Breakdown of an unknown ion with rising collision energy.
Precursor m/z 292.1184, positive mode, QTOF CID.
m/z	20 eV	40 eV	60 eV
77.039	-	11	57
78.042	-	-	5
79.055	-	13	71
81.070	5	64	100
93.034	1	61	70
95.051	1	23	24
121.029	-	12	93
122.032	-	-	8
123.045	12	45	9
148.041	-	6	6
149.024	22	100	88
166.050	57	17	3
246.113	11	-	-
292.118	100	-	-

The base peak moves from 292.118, C15H18NO5+, at the lowest energy to 81.070, C6H9+, at the highest.
{"adduct": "[M+H]+", "fragments": "246.113 C14H16NO3+, 166.050 C8H8NO3+, 149.024 C8H5O3+, 123.045 C7H7O2+, 121.029 C7H5O2+, 95.051 C6H7O+, 93.034 C6H5O+, 81.070 C6H9+", "formula": "C15H17NO5", "smiles": "O=C(NC1CCC(C(=O)O)CC1)c1ccc2c(c1)OCO2"}
